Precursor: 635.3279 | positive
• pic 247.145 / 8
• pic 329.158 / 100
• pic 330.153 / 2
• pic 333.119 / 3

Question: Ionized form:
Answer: [2M+Na]+
Question: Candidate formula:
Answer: C15H22N4O3
Question: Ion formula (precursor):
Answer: C30H44N8NaO6+
Question: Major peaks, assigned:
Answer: 329.158 C15H22N4NaO3+
Question: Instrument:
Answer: Bruker timsTOF Pro 2
Question: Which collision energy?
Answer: 60 eV
Question: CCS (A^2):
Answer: 243.0
